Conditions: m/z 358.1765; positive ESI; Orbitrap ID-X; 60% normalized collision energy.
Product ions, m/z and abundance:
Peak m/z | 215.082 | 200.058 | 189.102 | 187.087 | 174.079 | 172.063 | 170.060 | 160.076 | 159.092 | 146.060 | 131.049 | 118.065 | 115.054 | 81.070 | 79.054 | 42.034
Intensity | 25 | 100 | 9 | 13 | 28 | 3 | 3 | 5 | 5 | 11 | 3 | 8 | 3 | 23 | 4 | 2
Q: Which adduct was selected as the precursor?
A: [M+H]+
Q: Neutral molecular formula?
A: C19H23N3O4
Q: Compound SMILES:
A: COc1ccccc1-c1nn(C)cc1C(=O)NC1CCC(C(=O)O)CC1
